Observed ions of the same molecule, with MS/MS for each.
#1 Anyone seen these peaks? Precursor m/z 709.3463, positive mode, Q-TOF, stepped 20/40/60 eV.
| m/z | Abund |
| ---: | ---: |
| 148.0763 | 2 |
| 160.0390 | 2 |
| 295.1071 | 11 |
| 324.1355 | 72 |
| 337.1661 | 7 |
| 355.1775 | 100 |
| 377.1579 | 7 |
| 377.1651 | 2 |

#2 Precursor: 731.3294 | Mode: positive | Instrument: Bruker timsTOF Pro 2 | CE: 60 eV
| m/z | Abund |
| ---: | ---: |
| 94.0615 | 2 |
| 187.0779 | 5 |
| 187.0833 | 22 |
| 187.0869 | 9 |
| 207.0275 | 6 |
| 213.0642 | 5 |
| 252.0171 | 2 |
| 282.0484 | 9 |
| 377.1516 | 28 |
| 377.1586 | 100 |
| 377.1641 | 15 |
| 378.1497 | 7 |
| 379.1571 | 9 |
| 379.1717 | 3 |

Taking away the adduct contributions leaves 354.1695 from 709.3463 as [2M+H]+, 354.1701 from 731.3294 as [2M+Na]+.
FORMULA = C19H22N4O3
FRAGMENTS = from the [2M+Na]+ precursor, 377.1586 C19H22N4NaO3+, 213.0642 C10H10N2NaO2+
NAME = N-methyl-4-{[({[4-(methylcarbamoyl)phenyl]methyl}carbamoyl)amino]methyl}benzamide
SMILES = CNC(=O)c1ccc(CNC(=O)NCc2ccc(C(=O)NC)cc2)cc1
